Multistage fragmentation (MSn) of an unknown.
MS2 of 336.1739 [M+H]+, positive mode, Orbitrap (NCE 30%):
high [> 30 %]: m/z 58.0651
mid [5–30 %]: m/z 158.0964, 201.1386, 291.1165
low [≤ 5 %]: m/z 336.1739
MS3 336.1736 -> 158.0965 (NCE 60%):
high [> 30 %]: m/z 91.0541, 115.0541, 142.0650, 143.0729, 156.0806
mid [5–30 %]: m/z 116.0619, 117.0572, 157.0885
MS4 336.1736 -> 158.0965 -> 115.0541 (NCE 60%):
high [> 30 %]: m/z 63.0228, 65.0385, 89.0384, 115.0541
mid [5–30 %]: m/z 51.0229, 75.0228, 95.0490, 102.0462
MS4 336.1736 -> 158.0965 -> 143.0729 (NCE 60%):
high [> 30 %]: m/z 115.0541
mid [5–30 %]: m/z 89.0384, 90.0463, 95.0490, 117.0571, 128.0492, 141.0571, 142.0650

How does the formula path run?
C17H26N3O2S+ -(C6H14N2O2S)-> C11H12N+ -(C2H5N)-> C9H7+
C17H26N3O2S+ -(C6H14N2O2S)-> C11H12N+ -(CH3)-> C10H9N+
Formula	C17H25N3O2S
Class	Tryptamines and derivatives
Smiles	CN(C)CCc1c[nH]c2ccc(CS(=O)(=O)N3CCCC3)cc12
Name	Almotriptan
